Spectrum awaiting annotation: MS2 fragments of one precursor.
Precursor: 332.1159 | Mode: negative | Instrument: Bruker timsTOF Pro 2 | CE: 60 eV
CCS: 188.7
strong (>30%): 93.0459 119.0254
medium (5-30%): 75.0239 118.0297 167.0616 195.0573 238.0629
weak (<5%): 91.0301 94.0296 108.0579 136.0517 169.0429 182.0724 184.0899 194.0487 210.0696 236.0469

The [M-H]- assignment implies a neutral mass of 332.1159 + 1.0073 = 333.1232 Da.
The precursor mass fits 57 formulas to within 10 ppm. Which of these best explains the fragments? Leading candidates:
C18H15N5O2 +1.8 ppm, 99%
C10H19N7O4S +3.8 ppm, 100%
C13H16ClN9 +4.4 ppm, 100%
No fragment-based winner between C18H15N5O2 and C13H16ClN9; C18H15N5O2 is assigned (+1.8 ppm, RDBE 14).
So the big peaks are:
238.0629 C13H8N3O2-, loss of C5H6N2
195.0573 C12H7N2O-, loss of C6H7N3O
182.0724 C11H8N3-, loss of C7H6N2O2
167.0616 C11H7N2-, loss of C7H7N3O2
136.0517 C6H6N3O-, loss of C12H8N2O
119.0254 C6H3N2O-, loss of C12H11N3O
118.0297 C7H4NO-, loss of C11H10N4O
93.0459 C5H5N2-, loss of C13H9N3O2
75.0239 C6H3-, loss of C12H11N5O2
Cleavage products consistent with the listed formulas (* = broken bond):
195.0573 *c1cccc(C(=O)Nc2ccccn2)c1
136.0517 *NC(=O)c1ccnc(C)n1
75.0239 *c1cccc(*)c1
The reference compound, Cc1nccc(C(=O)Nc2cccc(C(=O)Nc3ccccn3)c2)n1, has the formula C18H15N5O2.
